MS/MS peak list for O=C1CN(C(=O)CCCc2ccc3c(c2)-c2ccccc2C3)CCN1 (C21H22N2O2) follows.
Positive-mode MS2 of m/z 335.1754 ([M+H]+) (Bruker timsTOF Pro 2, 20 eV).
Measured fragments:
73.076, 29; 101.071, 455; 169.097, 110; 235.112, 999;
278.154, 186; 289.170, 20; 307.181, 97; 335.176, 278
Collision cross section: 181.3
